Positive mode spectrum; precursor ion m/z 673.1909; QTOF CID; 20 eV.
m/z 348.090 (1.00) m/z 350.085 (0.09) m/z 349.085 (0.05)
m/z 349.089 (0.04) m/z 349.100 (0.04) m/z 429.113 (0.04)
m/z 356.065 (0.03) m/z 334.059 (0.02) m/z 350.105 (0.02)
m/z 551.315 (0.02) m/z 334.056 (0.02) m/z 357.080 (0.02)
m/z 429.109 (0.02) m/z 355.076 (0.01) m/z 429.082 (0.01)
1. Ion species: [2M+Na]+
2. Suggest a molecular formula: C16H15N5OS
3. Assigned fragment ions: 348.090 C16H15N5NaOS+
4. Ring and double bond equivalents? 12
